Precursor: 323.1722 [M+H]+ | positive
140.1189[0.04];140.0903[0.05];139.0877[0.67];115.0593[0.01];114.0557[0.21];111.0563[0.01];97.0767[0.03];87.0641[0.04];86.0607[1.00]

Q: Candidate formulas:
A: C18H21F3N2 (-2.4 ppm), C15H22N4O4 (+2.5 ppm), C15H30O3S2 (+4.0 ppm), C10H23ClN8O2 (+5.2 ppm); 27 CHNOPSFCl formulas within 10 ppm
Q: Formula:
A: C15H22N4O4
Q: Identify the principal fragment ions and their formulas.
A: 139.0877 C7H11N2O+; 114.0557 C5H8NO2+; 86.0607 C4H8NO+
Q: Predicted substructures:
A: amide, lactam, piperidine, morpholine
Q: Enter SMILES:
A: Cc1nnc(C2CCCN(C(=O)CN3CCOCC3=O)C2C)o1
Q: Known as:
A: 4-{2-[(2S,3S)-2-methyl-3-(5-methyl-1,3,4-oxadiazol-2-yl)piperidin-1-yl]-2-oxoethyl}morpholin-3-one
Q: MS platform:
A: Bruker timsTOF Pro 2
Q: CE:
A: 60 eV
Q: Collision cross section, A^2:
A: 168.4
